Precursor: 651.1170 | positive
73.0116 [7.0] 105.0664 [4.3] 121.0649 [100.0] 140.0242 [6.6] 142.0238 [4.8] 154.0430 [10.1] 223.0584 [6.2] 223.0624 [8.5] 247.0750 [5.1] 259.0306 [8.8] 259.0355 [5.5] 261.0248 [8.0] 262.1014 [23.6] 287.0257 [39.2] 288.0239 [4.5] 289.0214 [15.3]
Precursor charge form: [2M+H]+. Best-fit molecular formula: C13H15N3O3S2. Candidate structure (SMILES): C=CCNc1nnc(S(=O)(=O)Cc2cccc(OC)c2)s1. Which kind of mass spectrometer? Bruker timsTOF Pro 2. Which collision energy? 60 eV. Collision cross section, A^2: 237.0.
